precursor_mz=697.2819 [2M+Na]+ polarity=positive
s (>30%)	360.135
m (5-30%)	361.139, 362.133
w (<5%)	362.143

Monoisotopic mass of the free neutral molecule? 337.1460. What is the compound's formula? C16H23N3O3S. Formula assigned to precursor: C32H46N6NaO6S2+. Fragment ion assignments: 360.135 C16H23N3NaO3S+. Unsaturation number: 7. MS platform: Bruker timsTOF Pro 2. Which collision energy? 40 eV. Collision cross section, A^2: 260.5.
